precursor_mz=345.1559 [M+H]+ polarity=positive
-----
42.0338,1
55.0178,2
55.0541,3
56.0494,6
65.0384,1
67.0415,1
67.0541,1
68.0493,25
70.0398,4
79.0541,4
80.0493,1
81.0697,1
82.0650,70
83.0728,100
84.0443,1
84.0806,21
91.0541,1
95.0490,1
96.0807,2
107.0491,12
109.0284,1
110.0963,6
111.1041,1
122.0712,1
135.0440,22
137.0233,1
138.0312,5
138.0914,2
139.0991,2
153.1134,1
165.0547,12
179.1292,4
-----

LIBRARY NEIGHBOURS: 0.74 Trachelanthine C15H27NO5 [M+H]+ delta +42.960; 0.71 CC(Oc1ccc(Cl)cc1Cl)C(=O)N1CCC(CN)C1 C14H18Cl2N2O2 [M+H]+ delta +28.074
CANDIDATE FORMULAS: C17H20N4O4 (+0.5 ppm), C13H27F2N2O2PS (-3.7 ppm), C15H25N2O5P (-4.3 ppm); 32 CHNOPSFCl formulas within 5 ppm
FORMULA: C17H20N4O4
SMILES: CC(Oc1ccc2c(c1)OCO2)C(=O)N1CCC(n2nccn2)CC1
INSTRUMENT: Orbitrap ID-X
COLLISION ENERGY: NCE 60%
